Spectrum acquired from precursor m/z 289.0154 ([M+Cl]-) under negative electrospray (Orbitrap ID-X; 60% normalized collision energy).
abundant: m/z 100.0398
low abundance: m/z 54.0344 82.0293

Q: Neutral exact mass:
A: 254.0458
Q: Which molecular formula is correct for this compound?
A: C11H11ClN2O3
Q: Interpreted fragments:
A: 100.0398 C4H6NO2-
Q: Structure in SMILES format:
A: O=C(Nc1ccc(Cl)cc1)NC1(C(=O)O)CC1
